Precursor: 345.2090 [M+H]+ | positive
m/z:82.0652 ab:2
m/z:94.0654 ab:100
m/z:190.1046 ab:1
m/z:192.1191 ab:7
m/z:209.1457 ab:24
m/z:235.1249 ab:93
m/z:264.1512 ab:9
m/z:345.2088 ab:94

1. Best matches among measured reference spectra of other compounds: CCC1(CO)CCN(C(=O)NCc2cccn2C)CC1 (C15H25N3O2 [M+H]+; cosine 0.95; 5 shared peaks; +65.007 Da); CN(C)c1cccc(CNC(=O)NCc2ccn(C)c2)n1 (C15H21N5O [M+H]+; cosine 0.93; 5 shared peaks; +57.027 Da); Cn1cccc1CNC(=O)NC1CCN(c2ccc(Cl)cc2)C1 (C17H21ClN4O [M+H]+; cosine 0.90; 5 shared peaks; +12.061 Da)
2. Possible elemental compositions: C19H25FN4O (+1.4 ppm), C14H25F5N4 (+5.2 ppm), C12H30FN4O4P (+8.3 ppm), C19H30F2OS (+9.2 ppm); 33 CHNOPSFCl formulas within 10 ppm
3. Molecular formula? C19H25FN4O
4. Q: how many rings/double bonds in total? 9
5. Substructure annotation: tertiary amine, urea, benzene ring, piperidine, aryl fluoride
6. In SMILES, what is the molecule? Cn1cccc1CNC(=O)NC1CCN(Cc2ccccc2F)CC1
7. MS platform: Bruker timsTOF Pro 2
8. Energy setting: 20 eV
9. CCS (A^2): 181.6
